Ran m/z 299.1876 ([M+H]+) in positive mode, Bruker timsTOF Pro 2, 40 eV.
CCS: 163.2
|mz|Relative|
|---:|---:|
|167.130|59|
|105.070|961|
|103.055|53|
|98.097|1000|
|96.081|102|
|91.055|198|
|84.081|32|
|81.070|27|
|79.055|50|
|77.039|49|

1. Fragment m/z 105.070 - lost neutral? C9H14N4O
2. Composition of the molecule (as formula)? C17H22N4O
3. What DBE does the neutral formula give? 9
4. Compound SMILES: O=C(CCc1ccccc1)N1CCCC(Cn2ccnn2)C1
